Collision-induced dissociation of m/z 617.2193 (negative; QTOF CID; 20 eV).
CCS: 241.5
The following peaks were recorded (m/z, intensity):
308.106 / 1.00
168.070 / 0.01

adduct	[2M-H]-
neutral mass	309.1132
formula	C16H20ClNO3
